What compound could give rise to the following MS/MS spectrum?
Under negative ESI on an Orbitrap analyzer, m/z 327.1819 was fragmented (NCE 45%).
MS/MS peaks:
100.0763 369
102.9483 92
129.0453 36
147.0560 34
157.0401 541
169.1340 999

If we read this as [M-H]-, the neutral should be 327.1819 + 1.0073 = 328.1892 Da.
At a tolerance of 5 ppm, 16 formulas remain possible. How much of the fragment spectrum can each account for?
C10H28N6O4S -0.3 ppm, 66%
C13H24F4N4O +1.7 ppm, 66%
C18H24N4O2 -2.3 ppm, 96%
C11H21FN10O +2.4 ppm, 69%
C11H29N4O5P +4.9 ppm, 66%
Most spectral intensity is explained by C18H24N4O2; it sits at -2.3 ppm with RDBE 9.
So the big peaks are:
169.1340 C9H17N2O-, loss of C9H6N2O
157.0401 C9H5N2O-, loss of C9H18N2O
147.0560 C8H7N2O-, loss of C10H16N2O
129.0453 C8H5N2-, loss of C10H18N2O2
100.0763 C5H10NO-, loss of C13H13N3O
Product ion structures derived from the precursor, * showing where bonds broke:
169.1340 *N1CCCC(C(=O)NCCC)C1
157.0401 *C(=O)Cc1ccc2cn[nH]c2c1
129.0453 *Cc1ccc2cn[nH]c2c1
100.0763 *C(*)C(=O)NCCC
Best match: c1cc2cn[nH]c2cc1CC(=O)N1CCCC(C(=O)NCCC)C1 [C18H24N4O2]
